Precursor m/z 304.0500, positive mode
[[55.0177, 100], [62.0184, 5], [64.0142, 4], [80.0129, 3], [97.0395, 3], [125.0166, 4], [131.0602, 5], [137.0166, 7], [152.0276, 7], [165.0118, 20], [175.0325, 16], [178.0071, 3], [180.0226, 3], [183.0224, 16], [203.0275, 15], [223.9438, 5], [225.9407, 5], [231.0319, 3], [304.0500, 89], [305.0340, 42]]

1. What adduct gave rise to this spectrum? [M+H]+
2. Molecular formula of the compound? C12H9N5O3S
3. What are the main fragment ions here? 165.0118 C7H5N2OS+; 137.0166 C6H5N2S+; 125.0166 C5H5N2S+; 80.0129 C4H2NO+
4. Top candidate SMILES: NC(=O)c1ccc(=O)n(Cc2cc(=O)n3ccsc3n2)n1
5. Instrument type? Orbitrap ID-X
6. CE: stepped or merged NCE 20/45/60
